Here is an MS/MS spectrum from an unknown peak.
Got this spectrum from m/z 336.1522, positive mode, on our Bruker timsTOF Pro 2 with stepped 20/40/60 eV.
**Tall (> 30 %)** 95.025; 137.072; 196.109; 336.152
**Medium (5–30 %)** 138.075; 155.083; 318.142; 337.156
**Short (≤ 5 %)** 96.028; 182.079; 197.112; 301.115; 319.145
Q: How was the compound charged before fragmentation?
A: [M+H]+
Q: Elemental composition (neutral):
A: C17H19F2N3O2
Q: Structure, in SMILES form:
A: CC(C)n1cnc(C(=O)N2CC(O)CC2c2cc(F)ccc2F)c1
Q: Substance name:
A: 5-(2,5-difluorophenyl)-1-[1-(propan-2-yl)-1H-imidazole-4-carbonyl]pyrrolidin-3-ol
